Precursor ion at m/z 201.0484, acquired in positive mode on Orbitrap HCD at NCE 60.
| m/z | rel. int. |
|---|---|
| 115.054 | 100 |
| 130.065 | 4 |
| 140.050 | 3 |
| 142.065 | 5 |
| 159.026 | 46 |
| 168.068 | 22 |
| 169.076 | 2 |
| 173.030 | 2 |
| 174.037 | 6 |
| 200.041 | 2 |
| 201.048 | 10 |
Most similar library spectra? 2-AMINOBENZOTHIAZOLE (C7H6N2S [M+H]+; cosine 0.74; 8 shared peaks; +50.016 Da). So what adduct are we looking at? [M+H]+. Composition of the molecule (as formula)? C11H8N2S. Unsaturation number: 9. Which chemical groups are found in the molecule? benzene ring; thiazole. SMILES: Nc1nc2c(ccc3ccccc32)s1.
